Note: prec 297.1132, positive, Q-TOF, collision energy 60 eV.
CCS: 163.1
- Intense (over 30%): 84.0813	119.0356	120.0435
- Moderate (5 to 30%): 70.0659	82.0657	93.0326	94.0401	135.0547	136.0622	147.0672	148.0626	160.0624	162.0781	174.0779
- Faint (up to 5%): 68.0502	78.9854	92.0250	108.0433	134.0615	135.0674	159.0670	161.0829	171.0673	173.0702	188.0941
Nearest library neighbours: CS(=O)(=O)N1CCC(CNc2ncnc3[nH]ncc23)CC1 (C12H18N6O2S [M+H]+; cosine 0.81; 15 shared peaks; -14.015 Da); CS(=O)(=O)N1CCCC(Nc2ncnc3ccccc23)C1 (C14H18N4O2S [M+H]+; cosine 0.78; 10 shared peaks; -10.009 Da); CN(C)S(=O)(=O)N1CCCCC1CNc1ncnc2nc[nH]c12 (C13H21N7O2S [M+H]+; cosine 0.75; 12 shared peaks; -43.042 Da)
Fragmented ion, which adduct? [M+H]+
What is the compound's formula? C11H16N6O2S
Can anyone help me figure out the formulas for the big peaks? 160.0624 C7H6N5+; 148.0626 C6H6N5+; 136.0622 C5H6N5+; 119.0356 C5H3N4+; 84.0813 C5H10N+
Structurally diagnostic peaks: 136.0622 = protonated adenine; 70.0659 = pyrrolinium (proline/pyrrolidine immonium)
Structure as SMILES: CS(=O)(=O)N1CCCC1CNc1ncnc2nc[nH]c12
Substance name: N-{[(2R)-1-methanesulfonylpyrrolidin-2-yl]methyl}-7H-purin-6-amine
